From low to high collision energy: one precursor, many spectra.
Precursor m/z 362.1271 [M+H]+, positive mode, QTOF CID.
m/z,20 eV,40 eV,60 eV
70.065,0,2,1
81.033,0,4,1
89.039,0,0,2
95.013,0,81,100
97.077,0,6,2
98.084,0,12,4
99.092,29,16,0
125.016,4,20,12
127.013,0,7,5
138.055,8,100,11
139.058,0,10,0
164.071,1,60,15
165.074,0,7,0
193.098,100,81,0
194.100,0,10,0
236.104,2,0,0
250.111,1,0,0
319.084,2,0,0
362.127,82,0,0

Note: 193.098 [C10H13N2O2+] is the top peak at low CE, replaced by 95.013 [C5H3O2+] once the energy is high.
Fragments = 193.098 C10H13N2O2+, 164.071 C9H10NO2+, 138.055 C7H8NO2+, 125.016 C7H6Cl+, 99.092 C5H11N2+, 98.084 C5H10N2+, 95.013 C5H3O2+
Formula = C18H20ClN3O3
Smiles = O=C(CN1CCN(C(=O)c2ccco2)CC1)NCc1ccc(Cl)cc1
Name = N-[(4-chlorophenyl)methyl]-2-[4-(furan-2-carbonyl)piperazin-1-yl]acetamide
